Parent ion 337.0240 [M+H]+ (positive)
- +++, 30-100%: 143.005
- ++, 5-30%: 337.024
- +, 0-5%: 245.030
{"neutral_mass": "336.0169", "candidate_formulas": "C12H14ClFN2O2S2 (-0.6 ppm), C14H5N6O3P (+1.9 ppm), C13H9F4O4P (-2.2 ppm), C12H9Cl2F3N4 (+3.2 ppm), C9H15ClF2N2O3S2 (-4.0 ppm); 65 CHNOPSFCl formulas within 5 ppm", "formula": "C12H14ClFN2O2S2", "fragments": "143.005 C7H5ClF+", "groups": "sulfonamide; thioether; benzene ring; aryl fluoride; aryl chloride", "smiles": "CCS(=O)(=O)N1CCN=C1SCc1c(F)cccc1Cl", "instrument": "Orbitrap ID-X", "collision_energy": "NCE 30%"}
